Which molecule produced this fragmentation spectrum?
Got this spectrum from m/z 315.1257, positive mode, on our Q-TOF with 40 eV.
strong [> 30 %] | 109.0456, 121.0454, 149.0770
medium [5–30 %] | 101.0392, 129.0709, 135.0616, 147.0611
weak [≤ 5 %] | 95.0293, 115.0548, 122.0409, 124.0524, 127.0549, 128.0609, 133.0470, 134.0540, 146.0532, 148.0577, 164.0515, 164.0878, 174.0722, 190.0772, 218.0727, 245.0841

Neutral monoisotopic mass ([M+H]+): 315.1257 - 1.0073 = 314.1184 Da
47 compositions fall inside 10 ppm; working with C16H15FN4O2 (+1.7 ppm; RDBE 11).
Assign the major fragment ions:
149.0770 C10H10F+, loss of C6H6N4O2
147.0611 C10H8F+, loss of C6H8N4O2
135.0616 C9H8F+, loss of C7H8N4O2
134.0540 C9H7F+, loss of C7H9N4O2
133.0470 C9H6F+, loss of C7H10N4O2
121.0454 C8H6F+, loss of C8H10N4O2
115.0548 C9H7+, loss of C7H9FN4O2
109.0456 C7H6F+, loss of C9H10N4O2; fluorobenzyl
Matched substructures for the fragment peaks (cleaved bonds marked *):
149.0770 *C1(c2ccc(F)cc2)CCC1
147.0611 *C1(c2ccc(F)cc2)CCC1
Spectrum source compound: Cc1nc(Cc2noc(C3(c4ccc(F)cc4)CCC3)n2)no1, C16H15FN4O2.
